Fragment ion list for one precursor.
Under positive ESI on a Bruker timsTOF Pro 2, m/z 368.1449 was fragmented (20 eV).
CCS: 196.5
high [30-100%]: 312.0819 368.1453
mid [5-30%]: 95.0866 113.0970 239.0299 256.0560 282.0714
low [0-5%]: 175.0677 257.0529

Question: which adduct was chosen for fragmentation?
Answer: [M+H]+
Question: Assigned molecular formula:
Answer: C17H22FN3O3S
Question: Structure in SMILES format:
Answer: n1cc(C)cn1-c1ccc(S(=O)(=O)NC2CCOC(C)(C)C2)cc1F
Question: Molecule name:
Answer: N-(2,2-dimethyloxan-4-yl)-3-fluoro-4-(4-methyl-1H-pyrazol-1-yl)benzene-1-sulfonamide
